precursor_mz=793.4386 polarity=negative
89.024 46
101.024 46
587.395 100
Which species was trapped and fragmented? [M-H]-
MolecularFormula: C42H66O14
What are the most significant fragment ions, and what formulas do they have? 587.395 C35H55O7-, 101.024 C4H5O3-, 89.024 C3H5O3-
What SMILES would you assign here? CC1OC(OC2CCC3(C)C(CCC4(C)C3CC=C3C5CC(C)(C)CCC5(C(=O)OC5OC(CO)C(O)C(O)C5O)CCC34C(=O)O)C2(C)C)C(O)C(O)C1O
Which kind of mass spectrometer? Orbitrap ID-X
Collision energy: NCE 30
